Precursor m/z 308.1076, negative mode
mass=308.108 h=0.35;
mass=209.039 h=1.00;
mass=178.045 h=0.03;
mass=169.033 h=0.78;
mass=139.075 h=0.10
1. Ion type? [M-H]-
2. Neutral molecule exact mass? 309.1147
3. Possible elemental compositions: C14H19N3O3S (+0.5 ppm), C14H16F5NO (-1.1 ppm), C15H12FN7 (+3.4 ppm), C9H14F3N7O2 (-4.0 ppm); 19 CHNOPSFCl formulas within 5 ppm
4. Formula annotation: C14H19N3O3S
5. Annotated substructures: sulfonamide; benzene ring
6. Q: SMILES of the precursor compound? CCc1ccccc1S(=O)(=O)Nc1nnc(C(C)(C)C)o1
7. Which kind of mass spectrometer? Orbitrap ID-X
8. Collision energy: 30% (normalized)
